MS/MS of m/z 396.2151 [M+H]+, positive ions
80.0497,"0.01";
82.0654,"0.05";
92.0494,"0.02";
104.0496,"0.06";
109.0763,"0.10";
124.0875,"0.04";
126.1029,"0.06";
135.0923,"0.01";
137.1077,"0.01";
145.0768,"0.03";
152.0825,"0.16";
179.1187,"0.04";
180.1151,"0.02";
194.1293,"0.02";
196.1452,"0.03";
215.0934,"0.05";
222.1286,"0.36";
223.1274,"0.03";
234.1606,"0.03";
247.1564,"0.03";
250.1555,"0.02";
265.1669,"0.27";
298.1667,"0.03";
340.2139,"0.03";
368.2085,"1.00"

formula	C20H25N7O2
precursor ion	C20H26N7O2+
fragments	152.0825 C7H10N3O+, 126.1029 C6H12N3+, 109.0763 C6H9N2+
smiles	CC(C)c1nc(C2CCN(C(=O)C(C)n3nnc(-c4ccccc4)n3)CC2)no1
instrument	Bruker timsTOF Pro 2
collision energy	20/40/60 eV combined
ccs	197.9
